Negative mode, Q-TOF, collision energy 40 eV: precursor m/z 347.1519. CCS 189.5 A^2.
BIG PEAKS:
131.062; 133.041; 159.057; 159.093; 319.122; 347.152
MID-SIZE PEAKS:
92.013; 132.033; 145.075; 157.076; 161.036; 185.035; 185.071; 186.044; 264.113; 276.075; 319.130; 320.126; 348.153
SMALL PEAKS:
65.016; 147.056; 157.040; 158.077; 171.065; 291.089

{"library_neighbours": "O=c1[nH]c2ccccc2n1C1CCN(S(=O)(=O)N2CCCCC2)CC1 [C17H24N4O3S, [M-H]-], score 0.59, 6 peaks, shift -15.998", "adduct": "[M-H]-", "formula": "C20H20N4O2", "smiles": "Cc1cccc2c1N(C1CC1)CCN2C(=O)c1cc(-c2ccco2)[nH]n1"}
